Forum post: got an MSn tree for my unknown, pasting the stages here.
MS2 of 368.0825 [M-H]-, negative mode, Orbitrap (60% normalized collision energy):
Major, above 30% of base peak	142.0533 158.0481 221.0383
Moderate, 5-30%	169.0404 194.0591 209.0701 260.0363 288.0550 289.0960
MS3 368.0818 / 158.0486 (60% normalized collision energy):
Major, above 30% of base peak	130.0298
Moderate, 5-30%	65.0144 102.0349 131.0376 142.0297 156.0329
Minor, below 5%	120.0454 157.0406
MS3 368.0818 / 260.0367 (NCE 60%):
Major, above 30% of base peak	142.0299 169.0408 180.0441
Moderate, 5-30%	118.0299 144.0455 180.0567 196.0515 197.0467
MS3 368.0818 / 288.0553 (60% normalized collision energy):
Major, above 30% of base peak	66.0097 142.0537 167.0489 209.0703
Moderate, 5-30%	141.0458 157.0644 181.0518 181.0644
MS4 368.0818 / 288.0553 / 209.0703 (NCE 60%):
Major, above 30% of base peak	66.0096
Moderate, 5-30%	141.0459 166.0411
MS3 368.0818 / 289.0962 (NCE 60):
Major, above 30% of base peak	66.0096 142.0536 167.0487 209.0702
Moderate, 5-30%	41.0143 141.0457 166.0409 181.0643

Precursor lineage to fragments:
C17H14N5O3S-, minus C5H4O gives C12H10N5O2S-, minus CH3O2S gives C11H7N5-
C17H14N5O3S-, minus CH3O2S gives C16H11N5O-
Formula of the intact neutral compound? C17H15N5O3S. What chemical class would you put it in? Triazolopyrimidines. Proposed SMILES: c12nncn1c(NCc1ccco1)ncc2-c1ccc(S(C)(=O)=O)cc1.
